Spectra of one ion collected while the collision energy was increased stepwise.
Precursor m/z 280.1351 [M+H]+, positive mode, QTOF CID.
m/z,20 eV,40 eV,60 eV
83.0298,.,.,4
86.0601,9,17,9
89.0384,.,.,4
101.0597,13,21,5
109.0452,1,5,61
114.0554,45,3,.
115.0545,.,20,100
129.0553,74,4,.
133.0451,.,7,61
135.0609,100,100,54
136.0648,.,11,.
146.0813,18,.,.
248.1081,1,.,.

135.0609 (C9H8F+) is most intense at low collision energy but is overtaken by 115.0545 (C9H7+) at high collision energy.
Top-ranked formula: C15H18FNO3
Canonical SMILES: C(=O)(CCCC(=O)NC1CCc2ccc(F)cc21)OC
Proposed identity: methyl 4-[(6-fluoro-2,3-dihydro-1H-inden-1-yl)carbamoyl]butanoate
